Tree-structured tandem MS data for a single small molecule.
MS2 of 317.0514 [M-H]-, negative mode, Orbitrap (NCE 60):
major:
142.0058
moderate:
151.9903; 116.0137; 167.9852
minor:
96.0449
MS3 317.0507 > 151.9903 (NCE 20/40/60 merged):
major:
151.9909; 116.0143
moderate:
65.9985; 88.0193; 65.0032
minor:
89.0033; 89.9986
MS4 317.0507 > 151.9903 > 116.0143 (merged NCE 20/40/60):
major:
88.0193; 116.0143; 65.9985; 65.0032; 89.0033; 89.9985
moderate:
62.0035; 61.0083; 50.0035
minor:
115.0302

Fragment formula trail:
C13H12ClF2N2O3- -(C6H9F2NO2)-> C7H3ClNO- -(ClH)-> C7H2NO-
{"formula": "C13H13ClF2N2O3", "smiles": "O=C1CCCC(C(=O)Nc2ccc(Cl)cc2OC(F)F)N1"}
